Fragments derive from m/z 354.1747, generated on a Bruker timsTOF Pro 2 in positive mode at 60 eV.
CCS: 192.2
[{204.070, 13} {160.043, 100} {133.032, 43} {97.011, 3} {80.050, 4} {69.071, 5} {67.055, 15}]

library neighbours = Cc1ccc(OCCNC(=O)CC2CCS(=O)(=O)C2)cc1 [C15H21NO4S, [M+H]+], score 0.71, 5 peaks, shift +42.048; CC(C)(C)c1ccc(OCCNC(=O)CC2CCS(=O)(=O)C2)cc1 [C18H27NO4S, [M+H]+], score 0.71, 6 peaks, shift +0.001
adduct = [M+H]+
formula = C18H27NO4S
fragments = 204.070 C8H14NO3S+; 160.043 C6H10NO2S+; 133.032 C5H9O2S+; 80.050 C5H6N+; 69.071 C5H9+; 67.055 C5H7+
smiles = CC(C)(C)c1cccc(OCCNC(=O)C2CCS(=O)(=O)CC2)c1
